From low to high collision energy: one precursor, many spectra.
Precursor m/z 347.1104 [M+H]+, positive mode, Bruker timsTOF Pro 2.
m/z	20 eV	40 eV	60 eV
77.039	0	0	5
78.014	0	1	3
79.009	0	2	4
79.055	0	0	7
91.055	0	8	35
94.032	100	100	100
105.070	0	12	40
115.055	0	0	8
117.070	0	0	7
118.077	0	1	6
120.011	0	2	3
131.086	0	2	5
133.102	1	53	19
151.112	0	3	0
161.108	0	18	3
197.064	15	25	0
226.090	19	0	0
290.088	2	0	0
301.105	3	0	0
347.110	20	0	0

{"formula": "C14H22N2O4S2", "smiles": "CC(C)(C)c1ccc(S(=O)(=O)NCC(=O)N=S(C)(C)=O)cc1", "name": "2-(4-tert-butylbenzenesulfonamido)-N-[dimethyl(oxo)-lambda6-sulfanylidene]acetamide"}
